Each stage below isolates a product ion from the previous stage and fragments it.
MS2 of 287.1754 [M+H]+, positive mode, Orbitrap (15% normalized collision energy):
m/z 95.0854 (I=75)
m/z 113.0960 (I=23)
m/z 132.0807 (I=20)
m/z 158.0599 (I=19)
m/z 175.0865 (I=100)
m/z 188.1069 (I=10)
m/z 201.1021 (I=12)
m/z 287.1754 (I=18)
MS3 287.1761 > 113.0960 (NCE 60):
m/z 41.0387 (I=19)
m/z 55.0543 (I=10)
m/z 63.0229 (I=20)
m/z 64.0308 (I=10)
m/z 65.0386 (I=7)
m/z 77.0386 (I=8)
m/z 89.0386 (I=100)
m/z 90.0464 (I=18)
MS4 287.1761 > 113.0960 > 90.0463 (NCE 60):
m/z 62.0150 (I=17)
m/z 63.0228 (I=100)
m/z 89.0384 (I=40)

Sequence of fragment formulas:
C17H23N2O2+ -(C10H10N2O)-> C7H13O+ -(H7O)-> C7H6+
FORMULA: C17H22N2O2
SMILES: Cn1c(C(=O)NC2CCOC(C)(C)C2)cc2ccccc21
